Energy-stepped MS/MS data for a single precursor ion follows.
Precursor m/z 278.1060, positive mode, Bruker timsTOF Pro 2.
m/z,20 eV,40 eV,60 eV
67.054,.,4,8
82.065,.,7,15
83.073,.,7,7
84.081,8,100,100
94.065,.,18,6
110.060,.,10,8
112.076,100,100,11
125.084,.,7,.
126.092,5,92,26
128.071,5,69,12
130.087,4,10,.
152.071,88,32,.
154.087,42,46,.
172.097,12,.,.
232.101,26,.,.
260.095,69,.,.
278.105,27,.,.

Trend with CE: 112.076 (C6H10NO+) dominant early, 84.081 (C5H10N+) dominant late.
Adduct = [M+H]+
Fragments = 260.095 C11H18NO4S+, 232.101 C10H18NO3S+, 172.097 C8H14NO3+, 154.087 C8H12NO2+, 152.071 C8H10NO2+, 128.071 C6H10NO2+, 126.092 C7H12NO+, 112.076 C6H10NO+
Formula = C11H19NO5S
Smiles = CC(C)S(=O)(=O)CC(=O)N1CCCC(C(=O)O)C1
